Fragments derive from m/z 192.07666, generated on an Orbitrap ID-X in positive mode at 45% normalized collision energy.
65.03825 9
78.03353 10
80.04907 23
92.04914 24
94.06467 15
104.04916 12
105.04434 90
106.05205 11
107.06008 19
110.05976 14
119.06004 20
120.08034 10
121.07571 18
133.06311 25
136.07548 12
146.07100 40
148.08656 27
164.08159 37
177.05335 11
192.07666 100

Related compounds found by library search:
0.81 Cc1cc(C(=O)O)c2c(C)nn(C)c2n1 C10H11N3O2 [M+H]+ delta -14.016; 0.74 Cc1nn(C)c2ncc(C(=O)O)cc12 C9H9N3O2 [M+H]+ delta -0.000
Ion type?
[M+H]+
Which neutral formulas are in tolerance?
C9H9N3O2 (-0.5 ppm)
What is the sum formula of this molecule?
C9H9N3O2
Label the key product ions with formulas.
164.08159 C8H10N3O+; 148.08656 C8H10N3+; 146.07100 C8H8N3+
What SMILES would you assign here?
c1c(C)nc2c(cnn2C)c1C(=O)O
